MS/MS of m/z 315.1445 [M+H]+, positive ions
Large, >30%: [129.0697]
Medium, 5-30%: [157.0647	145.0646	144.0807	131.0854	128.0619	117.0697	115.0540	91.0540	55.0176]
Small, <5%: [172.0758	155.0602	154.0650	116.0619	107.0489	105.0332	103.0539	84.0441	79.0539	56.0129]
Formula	C16H18N4O3
Diagnostic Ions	91.0540 = benzyl/tropylium
Name	rac-(3R,4S)-4-phenyl-1-[3-(1H-1,2,3-triazol-1-yl)propanoyl]pyrrolidine-3-carboxylic acid
Smiles	O=C(O)C1CN(C(=O)CCn2ccnn2)CC1c1ccccc1
Instrument	Orbitrap ID-X
Collision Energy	60% (normalized)
